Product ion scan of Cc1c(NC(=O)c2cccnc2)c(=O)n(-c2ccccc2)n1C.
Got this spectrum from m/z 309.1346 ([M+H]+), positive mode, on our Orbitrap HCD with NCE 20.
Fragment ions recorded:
291.125|100 C17H15N4O+,106.029|24 C6H4NO+,309.136|22
